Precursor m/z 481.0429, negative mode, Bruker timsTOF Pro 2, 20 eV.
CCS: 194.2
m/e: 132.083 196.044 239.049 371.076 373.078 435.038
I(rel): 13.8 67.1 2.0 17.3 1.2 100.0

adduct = [M+HCOO]-
neutral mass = 436.0456
precursor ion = C20H22BrN2O5S-
fragments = 435.038 C19H20BrN2O3S-; 371.076 C19H20BrN2O-; 196.044 C9H10NO2S-
neutral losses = CH2O2 (formic acid from the adduct) to 435.038
formula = C19H21BrN2O3S
rdbe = 10
groups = urea; benzene ring; aryl bromide
smiles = CC(Cc1cccc(Br)c1)NC(=O)N1CCS(=O)(=O)c2ccccc2C1
